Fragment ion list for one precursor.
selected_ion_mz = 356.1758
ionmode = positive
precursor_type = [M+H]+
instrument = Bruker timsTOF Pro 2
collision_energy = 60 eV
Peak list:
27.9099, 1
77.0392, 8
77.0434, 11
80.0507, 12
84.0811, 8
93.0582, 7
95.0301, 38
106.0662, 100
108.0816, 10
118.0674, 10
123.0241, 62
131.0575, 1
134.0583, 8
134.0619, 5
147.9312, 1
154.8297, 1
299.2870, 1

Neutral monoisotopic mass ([M+H]+): 356.1758 - 1.0073 = 355.1685 Da
Formula: C20H22FN3O2, -3.0 ppm, RDBE 11 (one of 46 candidates at 10 ppm).
Interpretation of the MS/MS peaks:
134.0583 C8H8NO+, loss of C12H15FN2O
95.0301 C6H4F+, loss of C14H19N3O2
84.0811 C5H10N+, loss of C15H13FN2O2
For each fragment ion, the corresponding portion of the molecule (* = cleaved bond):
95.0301 *c1cccc(F)c1
Everything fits Cc1cncc(C(=O)N2CCCN(C(=O)Cc3cccc(F)c3)CC2)c1, a C20H22FN3O2 molecule.
